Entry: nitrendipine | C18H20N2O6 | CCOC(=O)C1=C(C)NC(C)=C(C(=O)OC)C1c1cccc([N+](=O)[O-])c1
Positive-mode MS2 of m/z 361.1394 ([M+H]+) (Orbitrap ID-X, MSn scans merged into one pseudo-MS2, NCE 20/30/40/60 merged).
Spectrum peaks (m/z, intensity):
strong (>30%): 315.0973 [C16H15N2O5+] 329.1131 [C17H17N2O5+]
medium (5-30%): 67.0176 [C4H3O+] 99.0438 [C5H7O2+] 168.0801 [C12H10N+] 180.0806 181.0883 196.0756 [C13H10NO+] 208.0755 209.0832 210.0910 [C14H12NO+] 226.0860 [C14H12NO2+] 233.0358 237.0781 [C15H11NO2+] 254.0804 [C15H12NO3+] 255.0761 [C14H11N2O3+] 269.1044 [C16H15NO3+] 283.0711 [C15H11N2O4+] 301.0827 [C15H13N2O5+]
